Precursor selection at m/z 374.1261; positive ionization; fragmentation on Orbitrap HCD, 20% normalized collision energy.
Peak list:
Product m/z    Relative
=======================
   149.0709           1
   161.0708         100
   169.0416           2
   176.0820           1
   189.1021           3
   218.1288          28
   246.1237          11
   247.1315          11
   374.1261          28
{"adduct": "[M+H]+", "neutral_mass": "373.1193", "fragments": "246.1237 C13H16N3O2+, 218.1288 C12H16N3O+, 161.0708 C9H9N2O+", "formula": "C19H20ClN3O3", "rdbe": "11", "smiles": "Cn1nc(CNC(=O)C(C)(C)Oc2ccc(Cl)cc2)cc1-c1ccco1"}
